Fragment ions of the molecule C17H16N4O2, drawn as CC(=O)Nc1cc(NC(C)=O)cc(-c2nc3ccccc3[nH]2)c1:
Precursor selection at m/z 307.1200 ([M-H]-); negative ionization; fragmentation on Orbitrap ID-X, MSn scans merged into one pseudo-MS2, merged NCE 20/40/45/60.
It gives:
<peak_list>
  <Peak mz="223.0987" intensity="100" label="C13H11N4-"/>
  <Peak mz="182.0722" intensity="68"/>
  <Peak mz="265.1091" intensity="64" label="C15H13N4O-"/>
  <Peak mz="307.1203" intensity="37" label="C17H15N4O2-"/>
  <Peak mz="117.0459" intensity="12" label="C7H5N2-"/>
  <Peak mz="141.0459" intensity="10"/>
  <Peak mz="40.0191" intensity="6" label="C2H2N-"/>
  <Peak mz="206.0720" intensity="4" label="C13H8N3-"/>
</peak_list>
